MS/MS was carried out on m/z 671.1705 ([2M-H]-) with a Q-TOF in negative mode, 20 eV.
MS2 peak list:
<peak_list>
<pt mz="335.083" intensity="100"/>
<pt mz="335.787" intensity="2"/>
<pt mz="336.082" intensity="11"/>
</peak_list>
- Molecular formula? C14H16N4O4S
